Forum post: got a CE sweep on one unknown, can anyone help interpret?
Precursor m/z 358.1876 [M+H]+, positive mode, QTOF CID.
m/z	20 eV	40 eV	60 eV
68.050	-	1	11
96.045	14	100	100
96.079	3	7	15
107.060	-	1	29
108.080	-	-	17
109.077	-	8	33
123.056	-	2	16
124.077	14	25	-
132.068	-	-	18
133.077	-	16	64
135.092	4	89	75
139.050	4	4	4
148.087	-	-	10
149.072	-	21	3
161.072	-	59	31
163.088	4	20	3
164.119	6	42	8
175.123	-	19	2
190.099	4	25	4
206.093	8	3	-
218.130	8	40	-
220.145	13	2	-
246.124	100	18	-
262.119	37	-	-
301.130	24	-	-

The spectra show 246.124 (C13H16N3O2+) as the strongest signal at low energy, with 96.045 (C5H6NO+) taking its place at high energy.
Formula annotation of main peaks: 301.130 C15H17N4O3+; 262.119 C13H16N3O3+; 246.124 C13H16N3O2+; 220.145 C12H18N3O+; 218.130 C12H16N3O+; 190.099 C10H12N3O+; 175.123 C11H15N2+; 164.119 C9H14N3+
Provide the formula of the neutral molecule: C18H23N5O3
Molecular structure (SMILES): c1(C)ncc(CNC(=O)C2CC(=O)N(C3CC3)C2c2cnn(C)c2C)o1
